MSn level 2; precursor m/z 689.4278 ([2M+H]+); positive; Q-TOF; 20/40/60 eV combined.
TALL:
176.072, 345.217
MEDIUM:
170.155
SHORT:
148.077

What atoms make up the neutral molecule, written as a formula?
C20H28N2O3
Major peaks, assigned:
345.217 C20H29N2O3+, 176.072 C10H10NO2+, 170.155 C10H20NO+
Give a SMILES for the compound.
CC(NC(=O)CC1CCC(C)(C)CC1)c1ccc2c(c1)NC(=O)CO2
